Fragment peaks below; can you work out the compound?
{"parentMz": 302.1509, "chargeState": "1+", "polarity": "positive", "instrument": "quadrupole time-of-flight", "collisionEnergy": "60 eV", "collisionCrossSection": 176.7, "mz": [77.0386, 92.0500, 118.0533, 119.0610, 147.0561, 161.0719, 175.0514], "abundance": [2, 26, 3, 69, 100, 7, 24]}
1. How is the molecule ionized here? [M+H]+
2. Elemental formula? C16H19N3O3
3. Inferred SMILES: Cn1c(=O)[nH]c2ccc(C(=O)N3CC4(CCOCC4)C3)cc21
